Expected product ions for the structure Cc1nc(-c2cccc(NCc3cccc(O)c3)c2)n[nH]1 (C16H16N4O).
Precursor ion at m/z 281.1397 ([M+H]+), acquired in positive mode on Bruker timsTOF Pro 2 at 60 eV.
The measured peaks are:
77.039 100
147.080 86
107.050 63
106.053 35
79.054 18
173.082 12
105.045 9
79.042 8
119.060 7
146.072 7
133.065 7
118.053 6
Collision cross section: 164.1
